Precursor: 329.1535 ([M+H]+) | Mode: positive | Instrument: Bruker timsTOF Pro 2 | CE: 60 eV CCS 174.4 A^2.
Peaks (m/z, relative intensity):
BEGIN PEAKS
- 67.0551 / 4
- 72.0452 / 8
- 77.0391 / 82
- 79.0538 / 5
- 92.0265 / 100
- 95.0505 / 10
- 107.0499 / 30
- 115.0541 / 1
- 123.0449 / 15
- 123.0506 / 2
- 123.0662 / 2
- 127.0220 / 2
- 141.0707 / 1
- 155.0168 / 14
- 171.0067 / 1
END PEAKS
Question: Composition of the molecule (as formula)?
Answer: C15H24N2O4S
Question: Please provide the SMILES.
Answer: COc1ccc(S(=O)(=O)NC(CC(C)C)C(=O)N(C)C)cc1
